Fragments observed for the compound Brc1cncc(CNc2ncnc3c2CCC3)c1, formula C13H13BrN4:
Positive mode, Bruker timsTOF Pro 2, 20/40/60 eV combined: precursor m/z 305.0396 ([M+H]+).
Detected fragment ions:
|mz|RA|
|-----|-----|
|90.0340|21|
|91.0419|32|
|109.0760|7|
|134.0715|10|
|136.0869|7|
|142.9493|16|
|169.9603|59|
|305.0400|100|
Ion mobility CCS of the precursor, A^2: 167.3
